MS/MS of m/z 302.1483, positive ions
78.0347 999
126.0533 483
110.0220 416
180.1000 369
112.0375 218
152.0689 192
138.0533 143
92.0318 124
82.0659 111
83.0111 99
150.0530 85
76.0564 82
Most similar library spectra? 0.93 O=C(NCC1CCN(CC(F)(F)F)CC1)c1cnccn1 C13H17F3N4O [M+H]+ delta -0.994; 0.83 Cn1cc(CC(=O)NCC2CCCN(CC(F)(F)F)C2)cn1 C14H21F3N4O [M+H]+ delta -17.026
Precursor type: [M+H]+
Possible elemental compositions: C11H19F4N3O2 (-1.0 ppm), C9H24N3O6P (+2.5 ppm), C14H18F3N3O (+2.7 ppm), C11H19N5O5 (+8.0 ppm); 29 CHNOPSFCl formulas within 10 ppm
Give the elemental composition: C14H18F3N3O
Equivalents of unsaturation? 6
What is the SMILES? O=C(NCC1CCN(CC(F)(F)F)CC1)c1ccccn1
Instrument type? Bruker timsTOF Pro 2
Which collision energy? 60 eV
CCS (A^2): 161.3
